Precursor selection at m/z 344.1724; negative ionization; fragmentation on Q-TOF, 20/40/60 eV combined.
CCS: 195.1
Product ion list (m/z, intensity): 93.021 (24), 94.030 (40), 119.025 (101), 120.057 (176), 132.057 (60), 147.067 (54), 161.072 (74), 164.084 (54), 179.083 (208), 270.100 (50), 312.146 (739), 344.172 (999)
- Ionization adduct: [M-H]-
- What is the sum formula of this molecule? C17H23N5O3
- Output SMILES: COC1CC(c2nc(C)n[nH]2)N(C(=O)c2ccnc(OC(C)C)c2)C1
